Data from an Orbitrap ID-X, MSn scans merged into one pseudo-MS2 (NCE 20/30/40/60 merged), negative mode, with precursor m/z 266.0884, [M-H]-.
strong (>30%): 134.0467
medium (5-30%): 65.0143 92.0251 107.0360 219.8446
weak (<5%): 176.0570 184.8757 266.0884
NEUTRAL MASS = 267.0968
FORMULA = C10H13N5O4
PRECURSOR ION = C10H12N5O4-
CLASS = Purine nucleosides
NP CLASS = Carbohydrates / Nucleosides
SMILES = Nc1ncnc2c1ncn2C1OC(CO)C(O)C1O
REPORTED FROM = Crocus sativus, Ophiocordyceps sinensis, Panax ginseng, Isatis tinctoria and others
